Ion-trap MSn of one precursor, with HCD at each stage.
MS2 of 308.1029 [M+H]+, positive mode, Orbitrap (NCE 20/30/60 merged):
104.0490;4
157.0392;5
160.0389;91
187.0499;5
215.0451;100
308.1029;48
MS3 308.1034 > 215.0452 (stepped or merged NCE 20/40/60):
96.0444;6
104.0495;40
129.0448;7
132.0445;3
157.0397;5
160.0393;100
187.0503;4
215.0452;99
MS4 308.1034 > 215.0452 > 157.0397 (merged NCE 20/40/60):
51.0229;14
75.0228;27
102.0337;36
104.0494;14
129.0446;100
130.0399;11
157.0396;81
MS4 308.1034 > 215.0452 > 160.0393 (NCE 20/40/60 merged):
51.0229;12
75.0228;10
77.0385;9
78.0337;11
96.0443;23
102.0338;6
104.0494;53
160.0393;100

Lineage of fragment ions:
C17H14N3O3+ -(C6H7N)-> C11H7N2O3+ -(C2H2O2)-> C9H5N2O+
C17H14N3O3+ -(C6H7N)-> C11H7N2O3+ -(C2HNO)-> C9H6NO2+
Molecular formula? C17H13N3O3
Molecular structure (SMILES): Nc1nc2cc3c(cc2cc1C(=O)Nc1ccccc1)OCO3
Proposed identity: 6-amino-N-phenyl[1,3]dioxolo[4,5-g]quinoline-7-carboxamide
